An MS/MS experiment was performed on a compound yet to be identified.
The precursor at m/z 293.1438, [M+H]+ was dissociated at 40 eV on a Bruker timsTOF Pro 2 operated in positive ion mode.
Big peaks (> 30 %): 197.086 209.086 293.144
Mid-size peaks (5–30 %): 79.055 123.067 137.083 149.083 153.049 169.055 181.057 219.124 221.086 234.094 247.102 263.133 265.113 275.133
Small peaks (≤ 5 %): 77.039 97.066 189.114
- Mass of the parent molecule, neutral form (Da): 292.1358
- Loss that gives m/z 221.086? C4H8O
- Elemental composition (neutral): C14H20N4OS
- Substructures: alcohol; thioether; piperidine; pyrrolidine; pyrimidine
- Output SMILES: OCC1C2CN(c3cc(N4CCSCC4)ncn3)CC12
- Compound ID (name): [(1R,5S,6R)-3-[6-(thiomorpholin-4-yl)pyrimidin-4-yl]-3-azabicyclo[3.1.0]hexan-6-yl]methanol
